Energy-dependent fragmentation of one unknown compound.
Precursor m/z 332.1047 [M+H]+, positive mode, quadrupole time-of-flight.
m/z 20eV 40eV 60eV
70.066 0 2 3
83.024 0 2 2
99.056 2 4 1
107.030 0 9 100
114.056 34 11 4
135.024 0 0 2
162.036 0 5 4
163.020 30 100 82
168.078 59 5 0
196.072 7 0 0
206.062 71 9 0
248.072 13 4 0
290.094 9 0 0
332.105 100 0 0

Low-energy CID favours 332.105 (C16H15FN3O4+), whereas high-energy CID favours 107.030 (C7H4F+).
Molecular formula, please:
C16H14FN3O4
Please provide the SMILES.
Cc1nnc(C2CN(C(=O)c3cc4cc(F)ccc4o3)CCO2)o1
